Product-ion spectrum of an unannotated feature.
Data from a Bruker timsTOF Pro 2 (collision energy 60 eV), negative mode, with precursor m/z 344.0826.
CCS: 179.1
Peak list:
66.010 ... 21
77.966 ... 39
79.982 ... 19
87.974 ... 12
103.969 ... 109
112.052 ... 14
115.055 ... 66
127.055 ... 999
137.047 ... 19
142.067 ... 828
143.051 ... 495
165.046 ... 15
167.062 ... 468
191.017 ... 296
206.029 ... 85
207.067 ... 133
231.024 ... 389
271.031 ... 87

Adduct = [M-H]-
Neutral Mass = 345.0896
Precursor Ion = C15H14N5O3S-
Fragments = 271.031 C12H7N4O2S-; 206.029 C10H8NO2S-; 191.017 C10H7O2S-; 127.055 C10H7-; 77.966 NO2S-
Formula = C15H15N5O3S
Rdbe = 11
Smiles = CNC(=O)Cn1cnc(NS(=O)(=O)c2ccc3ccccc3c2)n1
